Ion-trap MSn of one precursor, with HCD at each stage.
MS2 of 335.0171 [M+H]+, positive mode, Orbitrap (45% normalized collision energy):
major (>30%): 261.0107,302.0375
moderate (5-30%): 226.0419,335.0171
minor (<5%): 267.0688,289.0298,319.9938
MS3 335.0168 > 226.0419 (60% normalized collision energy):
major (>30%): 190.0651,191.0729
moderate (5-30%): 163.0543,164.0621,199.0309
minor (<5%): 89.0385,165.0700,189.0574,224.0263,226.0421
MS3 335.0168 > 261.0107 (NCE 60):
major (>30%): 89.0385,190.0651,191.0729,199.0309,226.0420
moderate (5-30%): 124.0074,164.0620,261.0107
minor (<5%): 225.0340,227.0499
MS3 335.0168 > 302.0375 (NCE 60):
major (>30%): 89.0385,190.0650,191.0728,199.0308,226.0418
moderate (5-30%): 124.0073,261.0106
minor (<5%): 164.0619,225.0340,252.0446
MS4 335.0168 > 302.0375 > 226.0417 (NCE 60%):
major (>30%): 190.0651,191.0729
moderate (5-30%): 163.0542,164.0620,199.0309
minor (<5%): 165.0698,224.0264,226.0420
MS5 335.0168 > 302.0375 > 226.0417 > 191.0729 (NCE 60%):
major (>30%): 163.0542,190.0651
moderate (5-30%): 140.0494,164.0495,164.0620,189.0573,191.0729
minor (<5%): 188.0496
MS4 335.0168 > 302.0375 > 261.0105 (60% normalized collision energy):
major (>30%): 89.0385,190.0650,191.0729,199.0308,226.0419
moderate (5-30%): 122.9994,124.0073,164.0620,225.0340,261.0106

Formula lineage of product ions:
C16H13Cl2N2S+ -(C2H4ClNS)-> C14H9ClN+
C16H13Cl2N2S+ -(C2H4NS)-> C14H9Cl2N+
C16H13Cl2N2S+ -(HS)-> C16H12Cl2N2+ -(C2H3ClN)-> C14H9ClN+ -(Cl)-> C14H9N+
C16H13Cl2N2S+ -(HS)-> C16H12Cl2N2+ -(C2H3N)-> C14H9Cl2N+
- Best-fit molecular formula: C16H12Cl2N2S
- Annotation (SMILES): CN1C(=S)CN=C(c2ccccc2Cl)c2cc(Cl)ccc21
